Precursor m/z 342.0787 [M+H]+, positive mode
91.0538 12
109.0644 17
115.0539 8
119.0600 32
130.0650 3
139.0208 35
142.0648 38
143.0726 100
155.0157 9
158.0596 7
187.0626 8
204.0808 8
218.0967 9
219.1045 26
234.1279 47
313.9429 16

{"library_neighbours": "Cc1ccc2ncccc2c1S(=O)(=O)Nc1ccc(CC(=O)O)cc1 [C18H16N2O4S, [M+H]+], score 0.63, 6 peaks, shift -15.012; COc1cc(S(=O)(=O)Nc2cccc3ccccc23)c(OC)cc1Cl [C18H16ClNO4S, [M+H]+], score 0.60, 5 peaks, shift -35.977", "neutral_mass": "341.0722", "candidate_formulas": "C11H10ClF2N9 (-0.4 ppm), C18H15NO4S (-2.2 ppm), C12H20ClNO6S (+4.2 ppm); 51 CHNOPSFCl formulas within 5 ppm", "formula": "C18H15NO4S", "fragments": "155.0157 C7H7O2S+; 143.0726 C10H9N+; 142.0648 C10H8N+; 139.0208 C7H7OS+; 91.0538 C7H7+", "name": "4-Ethynyl-4-methyl-1-tosyl-1,4-dihydro-2H-benzo[d][1,3]oxazin-2-one", "smiles": "C#CC1(C)OC(=O)N(S(=O)(=O)c2ccc(C)cc2)c2ccccc21", "instrument": "Orbitrap ID-X", "collision_energy": "NCE 30"}
